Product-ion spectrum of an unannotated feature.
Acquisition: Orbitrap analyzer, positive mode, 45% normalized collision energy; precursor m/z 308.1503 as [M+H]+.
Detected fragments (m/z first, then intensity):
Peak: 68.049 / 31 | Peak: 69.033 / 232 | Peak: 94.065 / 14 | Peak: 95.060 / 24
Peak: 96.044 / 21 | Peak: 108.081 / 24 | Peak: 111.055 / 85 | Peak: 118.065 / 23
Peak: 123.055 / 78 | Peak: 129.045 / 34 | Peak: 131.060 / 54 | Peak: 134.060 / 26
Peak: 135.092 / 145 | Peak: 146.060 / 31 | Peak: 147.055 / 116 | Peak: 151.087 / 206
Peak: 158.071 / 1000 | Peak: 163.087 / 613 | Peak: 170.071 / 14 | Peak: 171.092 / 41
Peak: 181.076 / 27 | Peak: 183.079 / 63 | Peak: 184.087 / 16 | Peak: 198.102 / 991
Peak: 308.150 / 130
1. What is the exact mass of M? 307.1433
2. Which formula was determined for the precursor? C17H18N5O+
3. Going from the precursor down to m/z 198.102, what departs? C5H6N2O
4. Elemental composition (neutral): C17H17N5O
5. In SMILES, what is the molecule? Cc1ccc(=O)n(CC2CN(c3cnc4ccccc4n3)C2)n1
